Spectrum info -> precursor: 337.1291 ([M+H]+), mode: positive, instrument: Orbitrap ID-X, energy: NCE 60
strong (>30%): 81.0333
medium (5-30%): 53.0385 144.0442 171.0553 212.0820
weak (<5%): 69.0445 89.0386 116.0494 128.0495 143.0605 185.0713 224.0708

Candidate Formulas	C18H16N4O3 (-1.2 ppm), C11H16N10OS (-3.3 ppm), C11H22ClN6O2P (-3.6 ppm), C12H22Cl2N6O (-4.1 ppm), C13H25ClF3O2P (-4.3 ppm); 35 CHNOPSFCl formulas within 5 ppm
Formula	C18H16N4O3
Fragments	212.0820 C12H10N3O+; 81.0333 C5H5O+; 53.0385 C4H5+
Smiles	C(=O)(Cn1c(-c2nnc(C)o2)cc2ccccc21)NCc1ccco1
